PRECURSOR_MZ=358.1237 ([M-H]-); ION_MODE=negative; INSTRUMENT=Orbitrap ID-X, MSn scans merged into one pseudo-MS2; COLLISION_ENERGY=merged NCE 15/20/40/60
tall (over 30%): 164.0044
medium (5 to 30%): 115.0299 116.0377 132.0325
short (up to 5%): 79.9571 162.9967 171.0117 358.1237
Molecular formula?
C18H21N3O3S
SMILES:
COCCCOc1ccnc(C[S+]([O-])c2nc3ccccc3[nH]2)c1C
Compound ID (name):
Rabeprazole
